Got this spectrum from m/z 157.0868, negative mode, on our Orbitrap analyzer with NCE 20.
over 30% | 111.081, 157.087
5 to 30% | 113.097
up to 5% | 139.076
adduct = [M-H]-
candidate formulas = C8H14O3 (-1.4 ppm)
formula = C8H14O3
fragments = 139.076 C8H11O2-; 113.097 C7H13O-; 111.081 C7H11O-
groups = carboxylic acid; alcohol
smiles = O=C(O)CC1CCCCC1O
